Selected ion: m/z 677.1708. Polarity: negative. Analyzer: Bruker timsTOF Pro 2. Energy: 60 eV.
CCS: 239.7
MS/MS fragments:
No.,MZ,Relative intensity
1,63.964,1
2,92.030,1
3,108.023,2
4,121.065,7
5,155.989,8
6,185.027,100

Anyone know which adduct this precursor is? [2M-H]-
Identify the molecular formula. C14H17N3O5S
Identify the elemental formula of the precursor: C28H33N6O10S2-
Fragment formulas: 155.989 C4H2N3O2S-, 121.065 C8H9O-
Groups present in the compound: carboxylic acid; sulfonamide; benzene ring; pyrazole
Can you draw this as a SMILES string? CCOc1ccc(S(=O)(=O)NC(C(=O)O)c2ccnn2C)cc1
